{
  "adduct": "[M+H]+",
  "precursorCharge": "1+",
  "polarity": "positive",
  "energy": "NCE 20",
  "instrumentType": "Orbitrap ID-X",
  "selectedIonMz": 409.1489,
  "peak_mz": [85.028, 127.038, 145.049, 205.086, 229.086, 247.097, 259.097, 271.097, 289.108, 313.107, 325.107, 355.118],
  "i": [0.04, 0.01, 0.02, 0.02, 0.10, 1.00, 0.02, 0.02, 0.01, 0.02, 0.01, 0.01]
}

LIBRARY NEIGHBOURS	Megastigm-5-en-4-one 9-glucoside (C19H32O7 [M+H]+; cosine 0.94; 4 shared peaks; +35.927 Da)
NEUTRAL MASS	408.1420
FORMULA	C20H24O9
FRAGMENTS	247.097 C14H15O4+; 229.086 C14H13O3+; 85.028 C4H5O2+
CLASS	Organic oxygen compounds / Organooxygen compounds
NP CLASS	Polyketides / Naphthalenes / Naphthalenes and derivatives
SMILES	COc1cc(OC2OC(CO)C(O)C(O)C2O)c2c(O)c(C(C)=O)c(C)cc2c1
NAME	Torachrysone 8-O-Glucoside
